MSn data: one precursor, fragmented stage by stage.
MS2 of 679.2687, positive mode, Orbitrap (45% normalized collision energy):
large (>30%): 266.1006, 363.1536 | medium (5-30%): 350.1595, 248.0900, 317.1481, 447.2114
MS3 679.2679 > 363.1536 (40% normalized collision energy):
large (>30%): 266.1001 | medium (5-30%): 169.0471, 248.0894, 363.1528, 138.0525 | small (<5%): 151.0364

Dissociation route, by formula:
C30H44N2NaO14+ -(C14H20O8)-> C16H24N2NaO6+
1. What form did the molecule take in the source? [M+Na]+
2. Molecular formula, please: C30H44N2O14
3. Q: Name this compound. amyloid P-IN-1
4. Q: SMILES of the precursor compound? O=C(OCOC(=O)C1CCCN1C(=O)CCCCC(=O)N1CCCC1C(=O)OCOC(=O)OC1CCOCC1)OC1CCOCC1
